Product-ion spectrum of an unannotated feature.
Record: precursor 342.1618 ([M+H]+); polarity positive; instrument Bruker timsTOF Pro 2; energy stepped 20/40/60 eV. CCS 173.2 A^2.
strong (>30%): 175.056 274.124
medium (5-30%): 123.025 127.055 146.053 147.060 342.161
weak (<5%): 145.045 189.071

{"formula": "C19H20FN3O2", "groups": "amide, benzene ring, furan, imidazole, aryl fluoride", "smiles": "O=C(CCc1ccc(-c2ccccc2F)o1)NCCCn1ccnc1"}
